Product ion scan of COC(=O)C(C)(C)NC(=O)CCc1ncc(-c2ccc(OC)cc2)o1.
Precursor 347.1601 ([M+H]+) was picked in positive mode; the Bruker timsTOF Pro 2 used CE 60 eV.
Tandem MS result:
above 30% of base peak: m/z 133.066
5-30%: m/z 118.042 135.045 188.072 [C11H10NO2+]
below 5%: m/z 77.039 [C6H5+] 79.054 [C6H7+] 91.055 [C7H7+] 103.055 105.071
